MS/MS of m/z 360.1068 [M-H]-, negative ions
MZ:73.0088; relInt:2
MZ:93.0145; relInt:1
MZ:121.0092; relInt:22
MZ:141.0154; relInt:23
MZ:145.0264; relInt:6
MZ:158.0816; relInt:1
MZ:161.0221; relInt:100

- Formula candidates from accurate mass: C14H27Cl2FNO2P (+0.1 ppm), C16H18F3NO5 (+1.0 ppm), C14H15N7O5 (+1.7 ppm), C13H28ClNO4S2 (-2.1 ppm), C19H18ClF2N3 (-4.6 ppm); 92 CHNOPSFCl formulas within 10 ppm
- Best-fit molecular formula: C16H18F3NO5
- SMILES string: O=C(O)CN(C(=O)COc1ccc(C(F)(F)F)cc1)C1CCOCC1
- Exam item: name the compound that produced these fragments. 2-[N-(oxan-4-yl)-2-[4-(trifluoromethyl)phenoxy]acetamido]acetic acid
- Instrument: Bruker timsTOF Pro 2
- Energy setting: 60 eV
- CCS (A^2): 182.5
